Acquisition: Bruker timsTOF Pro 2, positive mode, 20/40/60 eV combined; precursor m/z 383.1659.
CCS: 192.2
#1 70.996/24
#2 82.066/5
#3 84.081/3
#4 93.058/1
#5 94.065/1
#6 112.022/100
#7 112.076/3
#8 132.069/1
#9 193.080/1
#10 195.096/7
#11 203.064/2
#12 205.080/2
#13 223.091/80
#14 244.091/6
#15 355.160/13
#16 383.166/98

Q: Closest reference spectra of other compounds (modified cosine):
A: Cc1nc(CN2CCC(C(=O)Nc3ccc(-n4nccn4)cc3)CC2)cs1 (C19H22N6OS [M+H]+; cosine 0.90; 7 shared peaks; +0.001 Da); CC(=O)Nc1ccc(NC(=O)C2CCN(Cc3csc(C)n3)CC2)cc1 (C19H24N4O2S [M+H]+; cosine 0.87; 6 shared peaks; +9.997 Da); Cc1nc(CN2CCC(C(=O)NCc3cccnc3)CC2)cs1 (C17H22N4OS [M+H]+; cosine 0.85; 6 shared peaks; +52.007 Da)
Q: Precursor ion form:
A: [M+H]+
Q: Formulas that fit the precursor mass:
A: C11H26F3N4O5P (-1.7 ppm), C19H28ClN2O2P (+2.4 ppm), C19H22N6OS (+2.7 ppm), C23H24ClFN2 (-6.8 ppm); 98 CHNOPSFCl formulas within 10 ppm
Q: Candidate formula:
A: C19H22N6OS
Q: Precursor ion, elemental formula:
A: C19H23N6OS+
Q: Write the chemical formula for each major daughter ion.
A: 223.091 C11H15N2OS+, 195.096 C10H15N2S+, 112.076 C6H10NO+, 112.022 C5H6NS+, 82.066 C5H8N+
Q: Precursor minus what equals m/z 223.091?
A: C8H8N4
Q: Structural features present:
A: amide; tertiary amine; benzene ring; piperidine; thiazole
Q: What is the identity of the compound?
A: 1-[(2-methyl-1,3-thiazol-4-yl)methyl]-N-[3-(1H-1,2,3-triazol-1-yl)phenyl]piperidine-4-carboxamide
Q: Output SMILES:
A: c1cnnn1-c1cccc(NC(=O)C2CCN(Cc3csc(C)n3)CC2)c1
